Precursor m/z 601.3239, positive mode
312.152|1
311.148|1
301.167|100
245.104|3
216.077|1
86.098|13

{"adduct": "[2M+H]+", "formula": "C16H20N4O2", "precursor_ion": "C32H41N8O4+", "name": "N-[(5-cyanopyridin-3-yl)methyl]-1-(2-methylpropyl)-5-oxopyrrolidine-3-carboxamide", "smiles": "CC(C)CN1CC(C(=O)NCc2cncc(C#N)c2)CC1=O", "instrument": "Bruker timsTOF Pro 2", "collision_energy": "40 eV", "ccs": "237.5"}
